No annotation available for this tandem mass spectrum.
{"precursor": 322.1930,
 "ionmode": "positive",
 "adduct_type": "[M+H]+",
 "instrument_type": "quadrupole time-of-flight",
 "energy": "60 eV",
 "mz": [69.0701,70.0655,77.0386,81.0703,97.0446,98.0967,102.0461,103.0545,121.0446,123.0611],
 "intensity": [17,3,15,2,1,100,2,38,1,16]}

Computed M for [M+H]+: 322.1930 - 1.0073 = 321.1857
Formula: C17H24FN3O2, +1.5 ppm, RDBE 7 (one of 17 candidates at 10 ppm).
Going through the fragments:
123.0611 C8H8F+, loss of C9H17N3O2
103.0545 C8H7+, loss of C9H18FN3O2
98.0967 C6H12N+, loss of C11H13FN2O2
77.0386 C6H5+, loss of C11H20FN3O2; phenyl
70.0655 C4H8N+, loss of C13H17FN2O2; pyrrolinium (proline/pyrrolidine immonium)
69.0701 C5H9+, loss of C12H16FN3O2
Structural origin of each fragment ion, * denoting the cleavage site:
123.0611 *C(C)c1ccc(F)cc1
103.0545 *c1ccc(C(*)C)cc1
98.0967 *CN1CCCC1C
77.0386 *c1ccc(*)cc1
Verdict: CC(NC(=O)CNC(=O)CN1CCCC1C)c1ccc(F)cc1 (formula C17H24FN3O2).
